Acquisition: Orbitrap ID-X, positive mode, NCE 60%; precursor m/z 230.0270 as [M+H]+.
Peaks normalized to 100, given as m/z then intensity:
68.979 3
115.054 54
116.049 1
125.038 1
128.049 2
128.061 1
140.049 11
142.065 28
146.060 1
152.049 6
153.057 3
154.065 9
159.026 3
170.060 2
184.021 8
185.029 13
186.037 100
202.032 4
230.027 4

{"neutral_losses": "CO2 (carbon dioxide) to 186.037; CH2O2 (formic acid (or H2O + CO)) to 184.021", "formula": "C12H7NO2S", "name": "Thieno[2,3-b]quinoline-2-carboxylic acid", "smiles": "O=C(O)c1cc2cc3ccccc3nc2s1"}
